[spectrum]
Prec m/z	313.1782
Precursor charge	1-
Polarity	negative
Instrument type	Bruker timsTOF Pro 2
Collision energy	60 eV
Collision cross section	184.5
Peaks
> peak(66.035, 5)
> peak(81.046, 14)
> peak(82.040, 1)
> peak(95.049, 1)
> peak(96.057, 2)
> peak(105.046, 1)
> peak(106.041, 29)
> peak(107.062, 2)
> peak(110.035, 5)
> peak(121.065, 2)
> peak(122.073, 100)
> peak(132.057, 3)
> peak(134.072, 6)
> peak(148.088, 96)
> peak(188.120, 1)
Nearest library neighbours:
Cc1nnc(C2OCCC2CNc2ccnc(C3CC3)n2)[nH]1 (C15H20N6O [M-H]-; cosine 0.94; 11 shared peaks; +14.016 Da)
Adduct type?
[M-H]-
Determine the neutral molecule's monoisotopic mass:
314.1855
What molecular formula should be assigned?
C16H22N6O
Calculate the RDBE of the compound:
9
Putative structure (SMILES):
Cc1cc(NCC2CCOC2c2nnc(C)[nH]2)nc(C2CC2)n1
